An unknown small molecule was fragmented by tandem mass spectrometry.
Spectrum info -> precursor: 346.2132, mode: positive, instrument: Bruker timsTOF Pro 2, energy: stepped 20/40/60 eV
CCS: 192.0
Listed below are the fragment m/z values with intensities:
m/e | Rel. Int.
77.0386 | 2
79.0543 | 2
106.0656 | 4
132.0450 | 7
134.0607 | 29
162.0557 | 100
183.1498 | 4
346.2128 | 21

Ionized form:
[M+H]+
Deduce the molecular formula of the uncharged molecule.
C19H27N3O3
Proposed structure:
CC1CN(C2CCOCC2)CCN1Cc1ccc2c(c1)NC(=O)CO2
